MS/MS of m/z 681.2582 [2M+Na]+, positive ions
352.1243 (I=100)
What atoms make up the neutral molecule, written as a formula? C15H18F3N3O2
Calc. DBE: 7
Instrument: Bruker timsTOF Pro 2
Which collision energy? 20/40 eV combined
Collision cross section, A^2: 249.9
